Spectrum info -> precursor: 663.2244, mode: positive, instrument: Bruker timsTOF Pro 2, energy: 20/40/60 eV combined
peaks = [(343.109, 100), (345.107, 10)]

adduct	[2M+Na]+
neutral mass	320.1195
formula	C16H20N2O3S
